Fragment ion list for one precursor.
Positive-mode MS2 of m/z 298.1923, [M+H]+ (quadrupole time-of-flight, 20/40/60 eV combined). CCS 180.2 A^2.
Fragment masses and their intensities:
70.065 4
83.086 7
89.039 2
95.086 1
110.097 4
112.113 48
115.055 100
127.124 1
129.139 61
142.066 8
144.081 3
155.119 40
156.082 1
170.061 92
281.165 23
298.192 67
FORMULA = C18H23N3O
SMILES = CC1CCN(C(=O)c2ccc(-c3ccccc3)[nH]2)C(CN)C1
